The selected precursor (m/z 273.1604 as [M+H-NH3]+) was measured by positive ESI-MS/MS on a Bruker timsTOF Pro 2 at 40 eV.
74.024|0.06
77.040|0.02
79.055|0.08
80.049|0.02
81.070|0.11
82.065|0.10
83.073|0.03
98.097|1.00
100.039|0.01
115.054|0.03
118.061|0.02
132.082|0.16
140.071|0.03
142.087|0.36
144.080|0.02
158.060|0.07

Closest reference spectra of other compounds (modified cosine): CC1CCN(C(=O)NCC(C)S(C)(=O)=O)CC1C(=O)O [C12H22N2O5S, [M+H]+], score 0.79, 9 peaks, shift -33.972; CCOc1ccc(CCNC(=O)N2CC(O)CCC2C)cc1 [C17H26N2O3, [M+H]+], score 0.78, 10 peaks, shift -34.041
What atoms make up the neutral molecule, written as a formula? C16H23N3O2
Exercise: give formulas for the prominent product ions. 158.060 C10H8NO+; 142.087 C7H12NO2+; 132.082 C9H10N+; 115.054 C9H7+; 98.097 C6H12N+; 82.065 C5H8N+; 81.070 C6H9+; 79.055 C6H7+
Anyone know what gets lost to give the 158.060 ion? C6H13NO
Assigned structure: C1(NC(=O)N2CCC(C)(O)CC2)Cc2ccccc2C1N
Known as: N-[(1R,2R)-1-amino-2,3-dihydro-1H-inden-2-yl]-4-hydroxy-4-methylpiperidine-1-carboxamide
